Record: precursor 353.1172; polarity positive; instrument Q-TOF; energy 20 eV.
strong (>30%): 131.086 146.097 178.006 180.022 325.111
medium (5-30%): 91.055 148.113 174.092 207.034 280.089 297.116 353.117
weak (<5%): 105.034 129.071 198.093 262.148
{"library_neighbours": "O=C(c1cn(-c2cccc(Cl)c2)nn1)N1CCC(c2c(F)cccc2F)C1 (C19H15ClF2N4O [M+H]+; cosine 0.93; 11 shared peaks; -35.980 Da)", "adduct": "[M+H]+", "candidate_formulas": "C14H14F2N6O3 (+1.1 ppm), C19H17ClN4O (+2.4 ppm), C15H25ClO5S (-3.4 ppm); 103 CHNOPSFCl formulas within 10 ppm", "formula": "C19H17ClN4O", "smiles": "O=C(c1cn(-c2cccc(Cl)c2)nn1)N1CCC(c2ccccc2)C1"}
